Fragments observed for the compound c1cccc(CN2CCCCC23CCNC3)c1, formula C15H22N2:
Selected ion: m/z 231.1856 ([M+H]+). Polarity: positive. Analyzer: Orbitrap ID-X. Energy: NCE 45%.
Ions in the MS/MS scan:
Large (above 30% of base peak): 91.0539 [C7H7+], 124.1117 [C8H14N+]
Medium (5-30%): 214.1592 [C15H20N+]
Small (below 5%): 96.0804 [C6H10N+], 120.0804 [C8H10N+], 122.0961 [C8H12N+], 186.1277 [C13H16N+], 203.1544 [C13H19N2+]
